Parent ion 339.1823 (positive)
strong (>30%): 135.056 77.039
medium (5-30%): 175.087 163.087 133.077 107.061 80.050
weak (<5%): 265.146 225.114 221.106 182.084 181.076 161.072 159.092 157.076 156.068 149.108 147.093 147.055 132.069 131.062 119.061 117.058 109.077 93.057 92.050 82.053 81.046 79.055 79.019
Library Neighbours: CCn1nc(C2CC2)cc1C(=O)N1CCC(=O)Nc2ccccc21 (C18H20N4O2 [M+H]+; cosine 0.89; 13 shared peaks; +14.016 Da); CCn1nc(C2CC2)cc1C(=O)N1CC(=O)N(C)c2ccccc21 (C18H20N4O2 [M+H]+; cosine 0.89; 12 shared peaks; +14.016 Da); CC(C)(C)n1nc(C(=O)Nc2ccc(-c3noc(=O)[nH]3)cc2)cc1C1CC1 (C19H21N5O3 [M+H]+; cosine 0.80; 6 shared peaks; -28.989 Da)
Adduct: [M+H]+
Candidate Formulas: C19H22N4O2 (+2.2 ppm), C13H27ClN4O4 (+8.7 ppm), C17H21F3N4 (+9.4 ppm); 38 CHNOPSFCl formulas within 10 ppm
Formula: C19H22N4O2
Fragments: 225.114 C13H13N4+, 175.087 C10H11N2O+, 163.087 C9H11N2O+, 135.056 C7H7N2O+, 133.077 C8H9N2+, 107.061 C6H7N2+, 80.050 C5H6N+, 77.039 C6H5+
Diagnostic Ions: 77.039 = phenyl
Groups: amide; lactam; benzene ring; pyrazole
Smiles: CCn1nc(C2CC2)cc1C(=O)N1c2ccccc2NC(=O)C1(C)C
Instrument: Bruker timsTOF Pro 2
Collision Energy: 60 eV
Ccs: 181.4
